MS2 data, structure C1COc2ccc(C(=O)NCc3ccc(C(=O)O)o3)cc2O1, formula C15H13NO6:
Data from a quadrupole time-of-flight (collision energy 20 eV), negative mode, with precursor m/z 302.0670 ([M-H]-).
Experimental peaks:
178.051   38 "C9H8NO3-"
186.057   6 "C11H8NO2-"
202.050   15 "C11H8NO3-"
215.022   34
230.045   22 "C12H8NO4-"
232.061   7 "C12H10NO4-"
243.053   9 "C13H9NO4-"
258.076   100 "C14H12NO4-"
CCS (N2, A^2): 194.7
